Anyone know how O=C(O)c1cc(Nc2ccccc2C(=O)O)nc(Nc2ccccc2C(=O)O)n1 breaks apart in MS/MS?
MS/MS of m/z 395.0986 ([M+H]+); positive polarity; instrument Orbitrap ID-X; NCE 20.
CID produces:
315.088|54.5% 316.072|3.6% 333.098|30.2% 341.068|3.6% 359.077|18.3% 377.088|37.9% 395.099|100.0%
